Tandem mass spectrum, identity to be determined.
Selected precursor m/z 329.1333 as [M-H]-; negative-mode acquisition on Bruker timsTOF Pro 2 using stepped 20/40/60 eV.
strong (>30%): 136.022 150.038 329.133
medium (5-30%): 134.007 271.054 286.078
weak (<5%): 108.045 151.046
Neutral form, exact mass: 330.1402. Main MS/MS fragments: 286.078 C15H14N2O2S-; 271.054 C14H11N2O2S-; 151.046 C8H9NS-; 150.038 C8H8NS-. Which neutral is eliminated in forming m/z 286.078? C3H7. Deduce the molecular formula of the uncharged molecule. C18H22N2O2S. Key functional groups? amide; thioether; benzene ring; pyridine. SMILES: Cc1ccc(C(=O)NC(C)c2ccc(SC(C)C)cc2)c(=O)[nH]1.
